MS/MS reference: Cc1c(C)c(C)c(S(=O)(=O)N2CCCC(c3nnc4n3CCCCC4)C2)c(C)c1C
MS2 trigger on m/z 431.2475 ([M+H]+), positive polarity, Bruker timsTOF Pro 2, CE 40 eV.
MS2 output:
peaks = {138.103: (50, "C7H12N3+"), 147.118: (96, "C11H15+"), 151.111: 9, 164.119: (38, "C9H14N3+"), 190.135: (21, "C11H16N3+"), 191.140: 12, 192.146: 12, 219.161: (44, "C12H19N4+"), 221.176: (31, "C12H21N4+"), 283.123: (100, "C12H19N4O2S+"), 367.286: 41, 431.249: (75, "C23H35N4O2S+")}
